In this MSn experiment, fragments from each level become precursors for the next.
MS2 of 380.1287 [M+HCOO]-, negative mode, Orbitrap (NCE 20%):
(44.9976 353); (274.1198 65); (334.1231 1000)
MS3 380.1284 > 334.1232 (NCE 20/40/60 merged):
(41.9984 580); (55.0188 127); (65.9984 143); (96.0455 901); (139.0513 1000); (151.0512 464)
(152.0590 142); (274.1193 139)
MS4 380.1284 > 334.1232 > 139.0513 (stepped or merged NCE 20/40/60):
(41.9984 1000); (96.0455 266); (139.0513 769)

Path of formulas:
C17H22N3O5S- -(CH2O2)-> C16H20N3O3S- -(C10H13NOS)-> C6H7N2O2-
{"formula": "C16H21N3O3S", "smiles": "Cc1noc(C)c1C(=O)NCC(c1ccoc1)N1CCSCC1"}
